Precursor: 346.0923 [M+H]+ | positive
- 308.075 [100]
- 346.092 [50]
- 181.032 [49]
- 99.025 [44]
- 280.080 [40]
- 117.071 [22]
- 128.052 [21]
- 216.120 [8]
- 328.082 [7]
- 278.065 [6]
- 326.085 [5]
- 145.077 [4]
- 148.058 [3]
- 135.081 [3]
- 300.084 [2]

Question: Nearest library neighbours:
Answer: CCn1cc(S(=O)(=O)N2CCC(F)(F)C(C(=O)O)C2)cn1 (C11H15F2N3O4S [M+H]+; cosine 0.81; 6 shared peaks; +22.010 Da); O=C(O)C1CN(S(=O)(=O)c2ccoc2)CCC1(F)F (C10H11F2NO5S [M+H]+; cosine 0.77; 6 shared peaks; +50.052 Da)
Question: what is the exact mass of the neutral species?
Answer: 345.0846
Question: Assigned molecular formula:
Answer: C15H17F2NO4S
Question: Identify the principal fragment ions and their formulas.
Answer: 328.082 C15H16F2NO3S+, 326.085 C15H17FNO4S+, 308.075 C15H15FNO3S+, 280.080 C14H15FNO2S+, 278.065 C14H13FNO2S+
Question: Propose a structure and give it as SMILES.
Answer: O=C(O)C1CN(S(=O)(=O)c2ccc3c(c2)CCC3)CCC1(F)F
Question: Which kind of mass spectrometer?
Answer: Bruker timsTOF Pro 2
Question: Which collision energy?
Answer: 20 eV
Question: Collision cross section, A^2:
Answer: 171.2
